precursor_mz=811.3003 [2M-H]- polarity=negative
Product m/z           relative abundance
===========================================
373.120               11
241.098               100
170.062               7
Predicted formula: C23H22N2O5. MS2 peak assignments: 373.120 C22H17N2O4-; 241.098 C14H13N2O2-; 170.062 C11H8NO-. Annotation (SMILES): COC(=O)C(NC(=O)CCNC(=O)c1ccc2ccccc2c1)c1ccc(O)cc1. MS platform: Bruker timsTOF Pro 2. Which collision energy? 40 eV. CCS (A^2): 267.5.
